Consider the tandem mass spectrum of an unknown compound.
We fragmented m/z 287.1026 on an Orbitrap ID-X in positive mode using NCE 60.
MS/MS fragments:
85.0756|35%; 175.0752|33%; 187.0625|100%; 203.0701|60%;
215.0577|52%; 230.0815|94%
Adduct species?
[M+H-H2O]+
Assign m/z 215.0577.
C12H9NO3+
What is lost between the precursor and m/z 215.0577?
C3H6NO
Assigned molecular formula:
C15H16N2O5
Assigned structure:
c1cc(C(C)=O)c(Oc2cc(=O)n(C)c(=O)n2C)cc1OC
